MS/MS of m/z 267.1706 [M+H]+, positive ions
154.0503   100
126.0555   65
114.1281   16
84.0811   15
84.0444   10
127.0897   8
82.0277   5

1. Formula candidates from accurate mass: C14H22N2O3 (+1.1 ppm), C12H24F2N2S (+1.9 ppm), C12H19FN6 (-8.3 ppm); 12 CHNOPSFCl formulas within 10 ppm
2. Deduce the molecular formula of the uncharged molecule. C14H22N2O3
3. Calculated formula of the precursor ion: C14H23N2O3+
4. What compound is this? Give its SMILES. CCN(C(=O)CCN1C(=O)CCC1=O)C1CCCC1
5. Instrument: Bruker timsTOF Pro 2
6. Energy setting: 40 eV
7. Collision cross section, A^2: 162.1
